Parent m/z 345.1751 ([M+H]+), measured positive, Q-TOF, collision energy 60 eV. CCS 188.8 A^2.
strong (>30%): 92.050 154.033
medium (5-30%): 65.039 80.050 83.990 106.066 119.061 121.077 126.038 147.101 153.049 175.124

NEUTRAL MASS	344.1671
PRECURSOR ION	C18H25N4OS+
FORMULA	C18H24N4OS
RDBE	9
GROUPS	amide; tertiary amine; pyridine; piperidine; thiazole
NAME	2-(propan-2-yl)-N-{1-[(pyridin-4-yl)methyl]piperidin-4-yl}-1,3-thiazole-4-carboxamide
SMILES	CC(C)c1nc(C(=O)NC2CCN(Cc3ccncc3)CC2)cs1
